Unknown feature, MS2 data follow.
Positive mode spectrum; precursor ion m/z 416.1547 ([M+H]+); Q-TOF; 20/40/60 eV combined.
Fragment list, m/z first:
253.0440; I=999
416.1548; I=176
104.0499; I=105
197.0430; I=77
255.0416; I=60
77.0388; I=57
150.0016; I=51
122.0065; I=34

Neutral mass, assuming [M+H]+: 416.1547 - 1.0073 = 415.1474 Da.
146 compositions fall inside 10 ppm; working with C23H21N5OS (+1.8 ppm; RDBE 16).
Formulas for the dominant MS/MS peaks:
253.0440 C14H9N2OS+, loss of C9H13N3
104.0499 C7H6N+, loss of C16H16N4OS
77.0388 C6H5+, loss of C17H17N5OS; phenyl
Portions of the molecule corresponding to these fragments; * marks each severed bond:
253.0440 *C(=O)c1cn(-c2ccccc2)nc1-c1cccs1
77.0388 *c1ccccc1
Annotation: O=C(c1cn(-c2ccccc2)nc1-c1cccs1)N1CCN(c2ccccn2)CC1, C23H21N5OS
